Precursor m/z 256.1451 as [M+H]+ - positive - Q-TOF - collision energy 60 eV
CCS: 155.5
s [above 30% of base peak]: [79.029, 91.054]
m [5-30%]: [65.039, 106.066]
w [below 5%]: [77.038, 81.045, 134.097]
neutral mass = 255.1372
precursor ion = C15H18N3O+
fragments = 106.066 C7H8N+, 91.054 C7H7+, 79.029 C4H3N2+
diagnostic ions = 77.038 = phenyl
formula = C15H17N3O
groups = amide; benzene ring
smiles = Cc1ccccc1N(C(=O)c1cnccn1)C(C)C
